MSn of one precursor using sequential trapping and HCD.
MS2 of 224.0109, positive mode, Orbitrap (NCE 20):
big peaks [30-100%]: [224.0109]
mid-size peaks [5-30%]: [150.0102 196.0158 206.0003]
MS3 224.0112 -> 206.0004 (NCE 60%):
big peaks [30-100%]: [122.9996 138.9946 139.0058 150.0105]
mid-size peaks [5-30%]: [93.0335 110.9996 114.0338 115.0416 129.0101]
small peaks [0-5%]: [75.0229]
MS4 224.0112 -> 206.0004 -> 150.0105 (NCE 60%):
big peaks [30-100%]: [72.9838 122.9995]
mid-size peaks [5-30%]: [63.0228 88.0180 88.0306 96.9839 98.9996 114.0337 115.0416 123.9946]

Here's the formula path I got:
C10H7ClNO3+ -(H2O)-> C10H5ClNO2+ -(C2O2)-> C8H5ClN+
adduct: [M+H]+
formula: C10H6ClNO3
smiles: O=C(O)c1ncoc1-c1ccccc1Cl
